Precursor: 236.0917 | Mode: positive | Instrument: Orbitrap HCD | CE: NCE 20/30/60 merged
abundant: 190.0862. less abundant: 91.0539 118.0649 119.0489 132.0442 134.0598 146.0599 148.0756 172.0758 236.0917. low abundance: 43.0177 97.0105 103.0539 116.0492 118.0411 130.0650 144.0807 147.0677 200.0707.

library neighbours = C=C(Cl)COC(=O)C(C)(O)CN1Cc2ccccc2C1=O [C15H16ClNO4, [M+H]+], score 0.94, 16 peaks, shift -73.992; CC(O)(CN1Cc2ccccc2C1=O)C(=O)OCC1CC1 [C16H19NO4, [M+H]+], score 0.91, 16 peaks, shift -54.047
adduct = [M+H]+
formula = C12H13NO4
diagnostic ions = 91.0539 = benzyl/tropylium
smiles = C(N1Cc2ccccc2C1=O)C(C)(O)C(=O)O
